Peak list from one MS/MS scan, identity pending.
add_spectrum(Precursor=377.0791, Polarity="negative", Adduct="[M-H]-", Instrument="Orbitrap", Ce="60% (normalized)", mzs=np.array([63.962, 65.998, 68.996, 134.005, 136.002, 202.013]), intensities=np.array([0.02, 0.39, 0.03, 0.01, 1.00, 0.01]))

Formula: C15H17F3N2O4S
Smiles: O=S(=O)(NC1CCCCCC1)c1ccc(-c2cc(C(F)(F)F)on2)o1
Name: N-CYCLOHEPTYL-5-[5-(TRIFLUOROMETHYL)-1,2-OXAZOL-3-YL]FURAN-2-SULFONAMIDE
